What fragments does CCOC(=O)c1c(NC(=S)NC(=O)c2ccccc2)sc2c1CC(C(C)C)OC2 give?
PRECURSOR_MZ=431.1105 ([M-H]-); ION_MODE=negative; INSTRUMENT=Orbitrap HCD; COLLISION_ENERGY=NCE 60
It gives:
**big peaks** 150.0011 [C7H4NOS-] / 192.0479 [C10H10NOS-]
**mid-size peaks** 41.9980 [CNO-] / 120.0448 [C7H6NO-] / 135.0354 / 148.9934 [C7H3NOS-] / 201.0131
